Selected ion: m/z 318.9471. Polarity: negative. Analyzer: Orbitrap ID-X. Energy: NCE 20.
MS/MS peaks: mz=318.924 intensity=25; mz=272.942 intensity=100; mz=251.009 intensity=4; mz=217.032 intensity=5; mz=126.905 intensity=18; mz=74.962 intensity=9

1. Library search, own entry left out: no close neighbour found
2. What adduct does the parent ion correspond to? [M+HCOO]-
3. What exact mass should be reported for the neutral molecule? 273.9491
4. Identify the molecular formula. C9H7IO2
5. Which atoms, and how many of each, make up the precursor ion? C10H8IO4-
6. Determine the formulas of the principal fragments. 272.942 C9H6IO2-; 126.905 I-
7. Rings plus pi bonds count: 6
